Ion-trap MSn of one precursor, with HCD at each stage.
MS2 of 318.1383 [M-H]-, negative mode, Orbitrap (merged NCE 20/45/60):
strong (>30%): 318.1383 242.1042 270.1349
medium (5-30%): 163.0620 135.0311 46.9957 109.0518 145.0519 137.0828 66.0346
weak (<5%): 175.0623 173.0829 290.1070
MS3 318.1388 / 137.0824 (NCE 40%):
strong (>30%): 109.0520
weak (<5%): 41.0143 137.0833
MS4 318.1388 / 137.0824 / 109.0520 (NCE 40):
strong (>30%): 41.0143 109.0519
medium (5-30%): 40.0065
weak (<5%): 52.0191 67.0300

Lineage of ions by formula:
C15H20N5OS-, minus C9H11NOS gives C6H9N4-, minus C2H4 gives C4H5N4-
Question: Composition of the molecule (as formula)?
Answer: C15H21N5OS
Question: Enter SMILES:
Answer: CSCCC(C(=O)Nc1n[nH]c(C2CCC2)n1)n1cccc1
